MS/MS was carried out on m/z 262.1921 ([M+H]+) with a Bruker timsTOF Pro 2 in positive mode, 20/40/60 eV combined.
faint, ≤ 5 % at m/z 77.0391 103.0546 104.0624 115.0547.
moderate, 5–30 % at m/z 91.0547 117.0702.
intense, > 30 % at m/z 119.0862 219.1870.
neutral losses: CHNO (isocyanic acid) to 219.1870
formula: C15H23N3O
smiles: N1(C(N)=O)CCCN(CCc2ccc(C)cc2)CC1
